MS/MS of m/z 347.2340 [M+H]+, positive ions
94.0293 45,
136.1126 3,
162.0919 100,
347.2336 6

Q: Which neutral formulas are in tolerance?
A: C17H31FN2O4 (-0.2 ppm), C20H30N2O3 (+3.1 ppm), C20H30F4 (-4.7 ppm), C25H30O (-8.5 ppm); 19 CHNOPSFCl formulas within 10 ppm
Q: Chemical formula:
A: C20H30N2O3
Q: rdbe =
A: 7
Q: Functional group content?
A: amide
Q: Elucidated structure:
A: CCOC1CC(NC(=O)c2cccn2C2CCCC2)C12CCOCC2
Q: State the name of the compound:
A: 1-cyclopentyl-N-[(1R,3R)-3-ethoxy-7-oxaspiro[3.5]nonan-1-yl]-1H-pyrrole-2-carboxamide
Q: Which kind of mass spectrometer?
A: Bruker timsTOF Pro 2
Q: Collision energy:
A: stepped 20/40/60 eV
Q: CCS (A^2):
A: 187.7
